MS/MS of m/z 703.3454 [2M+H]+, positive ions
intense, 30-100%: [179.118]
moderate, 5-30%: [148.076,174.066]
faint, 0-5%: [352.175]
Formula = C19H21N5O2
Smiles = CNC(=O)c1ccc(CN(C)Cc2c(O)nnn2-c2ccccc2)cc1
Instrument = Bruker timsTOF Pro 2
Collision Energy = 40 eV
Ccs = 251.4
